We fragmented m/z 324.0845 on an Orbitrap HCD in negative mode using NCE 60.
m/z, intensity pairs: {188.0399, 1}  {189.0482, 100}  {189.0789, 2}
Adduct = [M-H]-
Neutral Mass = 325.0919
Formula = C14H19N3O2S2
Precursor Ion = C14H18N3O2S2-
Smiles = C1CC1c1cc(-c2ccsc2)nn1CCNS(=O)(=O)CC
